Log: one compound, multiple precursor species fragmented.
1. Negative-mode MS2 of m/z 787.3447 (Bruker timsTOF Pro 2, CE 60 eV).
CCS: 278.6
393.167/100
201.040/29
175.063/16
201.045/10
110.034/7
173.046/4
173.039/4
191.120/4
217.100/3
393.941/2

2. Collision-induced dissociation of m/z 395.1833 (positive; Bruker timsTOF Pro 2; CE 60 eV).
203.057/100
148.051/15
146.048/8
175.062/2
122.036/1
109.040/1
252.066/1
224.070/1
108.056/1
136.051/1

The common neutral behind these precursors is 394.1760 from 787.3447 as [2M-H]-; 394.1760 from 395.1833 as [M+H]+.
Formula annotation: C20H22N6O3. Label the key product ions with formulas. from the [2M-H]- precursor, 393.167 C20H21N6O3-, 217.100 C12H13N2O2-, 191.120 C11H15N2O-, 175.063 C8H7N4O-. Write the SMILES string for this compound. O=c1ccc(-n2ncc(C(=O)Nc3cccc(C(=O)NC(C)(C)C)c3)c2C)n[nH]1.
